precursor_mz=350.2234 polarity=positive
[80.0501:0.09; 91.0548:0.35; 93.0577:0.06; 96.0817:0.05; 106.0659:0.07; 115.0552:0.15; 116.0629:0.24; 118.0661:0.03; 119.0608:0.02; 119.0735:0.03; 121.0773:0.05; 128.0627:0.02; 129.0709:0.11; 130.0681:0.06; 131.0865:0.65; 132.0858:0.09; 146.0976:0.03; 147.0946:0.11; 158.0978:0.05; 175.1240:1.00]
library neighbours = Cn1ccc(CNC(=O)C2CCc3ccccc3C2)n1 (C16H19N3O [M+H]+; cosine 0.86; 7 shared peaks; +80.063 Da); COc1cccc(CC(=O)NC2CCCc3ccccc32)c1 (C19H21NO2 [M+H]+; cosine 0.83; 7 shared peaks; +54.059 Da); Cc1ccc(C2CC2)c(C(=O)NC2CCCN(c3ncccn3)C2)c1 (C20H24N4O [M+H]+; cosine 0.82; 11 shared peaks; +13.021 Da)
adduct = [M+H]+
formula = C22H27N3O
diagnostic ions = 91.0548 = benzyl/tropylium
smiles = Cc1cccc2c1CCC2NC(=O)N1CCCCCC1c1ccncc1
instrument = Bruker timsTOF Pro 2
collision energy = 60 eV
ccs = 194.8
